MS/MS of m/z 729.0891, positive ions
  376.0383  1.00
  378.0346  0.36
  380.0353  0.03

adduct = [2M+Na]+
formula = C16H16ClNO4S
instrument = Bruker timsTOF Pro 2
collision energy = 20 eV
ccs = 249.5
